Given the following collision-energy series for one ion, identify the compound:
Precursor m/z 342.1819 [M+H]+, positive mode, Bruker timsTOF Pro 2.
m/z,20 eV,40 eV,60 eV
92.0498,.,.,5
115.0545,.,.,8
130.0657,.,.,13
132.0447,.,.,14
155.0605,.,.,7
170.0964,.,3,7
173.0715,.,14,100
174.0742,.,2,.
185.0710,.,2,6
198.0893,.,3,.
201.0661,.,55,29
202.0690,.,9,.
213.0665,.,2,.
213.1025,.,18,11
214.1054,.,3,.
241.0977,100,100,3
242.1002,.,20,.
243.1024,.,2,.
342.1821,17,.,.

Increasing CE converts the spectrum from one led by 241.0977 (C14H13N2O2+) to one led by 173.0715 (C10H9N2O+).
Assigned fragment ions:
241.0977 C14H13N2O2+, 213.1025 C13H13N2O+, 201.0661 C11H9N2O2+, 173.0715 C10H9N2O+
Provide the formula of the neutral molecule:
C19H23N3O3
Identify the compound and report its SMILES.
CC1CN(C(=O)CCc2nc3ccccc3c(=O)n2C2CC2)CCO1
